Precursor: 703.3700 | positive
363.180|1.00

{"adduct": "[2M+Na]+", "formula": "C19H24N4O2", "instrument": "Bruker timsTOF Pro 2", "collision_energy": "40 eV", "ccs": "274.9"}
